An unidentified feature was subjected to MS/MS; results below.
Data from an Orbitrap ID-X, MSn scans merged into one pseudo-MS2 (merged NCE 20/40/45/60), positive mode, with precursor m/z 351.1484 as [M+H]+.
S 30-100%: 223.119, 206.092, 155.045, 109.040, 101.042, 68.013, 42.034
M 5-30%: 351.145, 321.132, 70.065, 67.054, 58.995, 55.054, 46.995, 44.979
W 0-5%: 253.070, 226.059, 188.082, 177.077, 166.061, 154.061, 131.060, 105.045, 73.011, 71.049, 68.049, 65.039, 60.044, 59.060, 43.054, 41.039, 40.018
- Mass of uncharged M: 350.1413
- Annotated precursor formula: C16H23N4O3S+
- Top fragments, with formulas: 206.092 C10H12N3O2+, 68.013 C3H2NO+, 42.034 C2H4N+
- Propose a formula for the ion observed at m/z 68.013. C3H2NO+
- m/z 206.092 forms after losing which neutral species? C6H11NOS
- Substructure-indicative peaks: 70.065 = pyrrolinium (proline/pyrrolidine immonium)
- Molecular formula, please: C16H22N4O3S
- What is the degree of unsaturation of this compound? 8
- What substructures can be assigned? amide; thioether; pyrrolidine; pyrimidine
- Which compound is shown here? N-[(3R)-1-(2-methyl-6-oxo-1,6-dihydropyrimidine-4-carbonyl)pyrrolidin-3-yl]thiane-3-carboxamide
- 2D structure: Cc1nc(C(=O)N2CCC(NC(=O)C3CCCSC3)C2)cc(=O)[nH]1
